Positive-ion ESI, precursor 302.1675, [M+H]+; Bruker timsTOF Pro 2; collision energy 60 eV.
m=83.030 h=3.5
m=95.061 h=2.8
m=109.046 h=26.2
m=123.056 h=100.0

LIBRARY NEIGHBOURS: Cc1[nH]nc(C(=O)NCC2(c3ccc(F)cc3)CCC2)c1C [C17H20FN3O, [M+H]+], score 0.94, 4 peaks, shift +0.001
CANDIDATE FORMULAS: C17H23N3S (-3.5 ppm), C17H20FN3O (+3.9 ppm), C12H20F5N3 (+8.3 ppm), C8H24ClN7O3 (-8.9 ppm); 21 CHNOPSFCl formulas within 10 ppm
FORMULA: C17H20FN3O
FRAGMENTS: 123.056 C6H7N2O+, 109.046 C7H6F+
DIAGNOSTIC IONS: 109.046 = fluorobenzyl
SMILES: Cc1[nH]nc(C(=O)NC2CCC(c3cccc(F)c3)C2)c1C
NAME: N-[3-(3-fluorophenyl)cyclopentyl]-4,5-dimethyl-1H-pyrazole-3-carboxamide
